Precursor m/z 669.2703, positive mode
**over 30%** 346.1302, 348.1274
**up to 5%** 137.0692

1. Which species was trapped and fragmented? [2M+Na]+
2. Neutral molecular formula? C16H22ClN3O2
3. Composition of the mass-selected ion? C32H44Cl2N6NaO4+
4. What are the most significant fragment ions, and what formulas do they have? 137.0692 C5H10N2NaO+
5. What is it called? N1-[2-(2-chlorophenyl)-2-methylpropyl]pyrrolidine-1,3-dicarboxamide
6. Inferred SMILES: c1(C(C)(C)CNC(=O)N2CCC(C(N)=O)C2)ccccc1Cl
7. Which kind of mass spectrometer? Bruker timsTOF Pro 2
8. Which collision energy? 20/40/60 eV combined
9. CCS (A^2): 248.7
